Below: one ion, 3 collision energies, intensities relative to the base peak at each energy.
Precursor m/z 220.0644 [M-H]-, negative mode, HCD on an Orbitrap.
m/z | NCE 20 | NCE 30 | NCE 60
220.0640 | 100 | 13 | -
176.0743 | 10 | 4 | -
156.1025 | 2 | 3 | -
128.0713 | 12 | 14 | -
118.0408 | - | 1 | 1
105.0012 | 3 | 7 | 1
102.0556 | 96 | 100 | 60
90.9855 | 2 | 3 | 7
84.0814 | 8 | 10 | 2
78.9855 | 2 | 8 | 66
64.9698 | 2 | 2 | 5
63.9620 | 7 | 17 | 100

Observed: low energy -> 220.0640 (C8H14NO4S-) base peak; high energy -> 63.9620 (O2S-) base peak.
Fragments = 128.0713 C6H10NO2-, 102.0556 C4H8NO2-, 78.9855 CH3O2S-, 63.9620 O2S-
Formula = C8H15NO4S
Smiles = CC(C)(C(=O)O)N1CCS(=O)(=O)CC1
